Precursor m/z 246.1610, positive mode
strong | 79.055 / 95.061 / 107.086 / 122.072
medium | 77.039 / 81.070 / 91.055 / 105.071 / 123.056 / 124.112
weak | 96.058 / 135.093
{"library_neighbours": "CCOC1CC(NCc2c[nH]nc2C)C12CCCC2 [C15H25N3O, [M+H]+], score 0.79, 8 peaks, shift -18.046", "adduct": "[M+H-H2O]+", "formula": "C14H21N3O2", "fragments": "122.072 C6H8N3+; 107.086 C8H11+; 95.061 C5H7N2+; 81.070 C6H9+; 79.055 C6H7+", "smiles": "Cc1cc(CC(=O)NC2C3CCC(C3)C2CO)n[nH]1", "instrument": "Bruker timsTOF Pro 2", "collision_energy": "40 eV", "ccs": "154.3"}
